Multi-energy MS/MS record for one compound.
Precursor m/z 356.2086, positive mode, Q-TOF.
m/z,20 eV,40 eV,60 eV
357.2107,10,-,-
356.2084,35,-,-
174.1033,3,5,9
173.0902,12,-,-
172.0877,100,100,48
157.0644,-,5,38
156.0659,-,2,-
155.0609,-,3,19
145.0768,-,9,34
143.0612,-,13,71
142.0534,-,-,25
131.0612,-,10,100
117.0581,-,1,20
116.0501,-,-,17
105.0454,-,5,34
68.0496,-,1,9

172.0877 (C10H10N3+) is most intense at low collision energy but is overtaken by 131.0612 (C8H7N2+) at high collision energy.
ADDUCT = [M+H]+
FRAGMENTS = 172.0877 C10H10N3+; 155.0609 C10H7N2+; 145.0768 C9H9N2+; 143.0612 C9H7N2+; 142.0534 C9H6N2+; 131.0612 C8H7N2+; 117.0581 C8H7N+; 116.0501 C8H6N+
FORMULA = C19H25N5O2
SMILES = Cn1cc(CN2CCN(C(=O)C3CCCO3)CC2)c(-c2cccnc2)n1
